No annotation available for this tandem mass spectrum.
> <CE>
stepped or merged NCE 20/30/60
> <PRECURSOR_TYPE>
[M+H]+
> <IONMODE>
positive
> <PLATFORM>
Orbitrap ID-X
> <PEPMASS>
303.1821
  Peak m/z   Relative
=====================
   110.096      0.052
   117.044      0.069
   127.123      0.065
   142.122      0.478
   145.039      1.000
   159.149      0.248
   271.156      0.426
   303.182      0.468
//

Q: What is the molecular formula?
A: C16H22N4O2
Q: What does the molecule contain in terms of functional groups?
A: amide, methoxy, secondary amine, pyridine, piperidine
Q: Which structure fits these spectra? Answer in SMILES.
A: COCC1(CNC(=O)c2c[nH]c3ncccc23)CCNCC1
